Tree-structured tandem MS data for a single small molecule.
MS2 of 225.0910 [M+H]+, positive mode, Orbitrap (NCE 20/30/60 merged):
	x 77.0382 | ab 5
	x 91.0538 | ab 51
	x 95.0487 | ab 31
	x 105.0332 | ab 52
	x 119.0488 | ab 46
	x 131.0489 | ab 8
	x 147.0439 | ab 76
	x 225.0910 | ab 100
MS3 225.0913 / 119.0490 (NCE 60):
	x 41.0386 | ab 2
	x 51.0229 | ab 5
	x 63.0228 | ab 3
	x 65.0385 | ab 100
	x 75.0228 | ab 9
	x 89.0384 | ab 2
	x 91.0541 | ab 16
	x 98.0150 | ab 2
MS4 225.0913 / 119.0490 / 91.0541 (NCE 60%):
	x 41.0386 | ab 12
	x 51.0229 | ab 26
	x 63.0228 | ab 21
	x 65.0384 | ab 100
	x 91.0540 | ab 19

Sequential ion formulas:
C15H13O2+, minus C7H6O gives C8H7O+, minus CO gives C7H7+
1. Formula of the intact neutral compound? C15H12O2
2. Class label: Chalcones and dihydrochalcones
3. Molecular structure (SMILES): O=C(C=Cc1ccc(O)cc1)c1ccccc1
4. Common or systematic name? 4-Hydroxychalcone
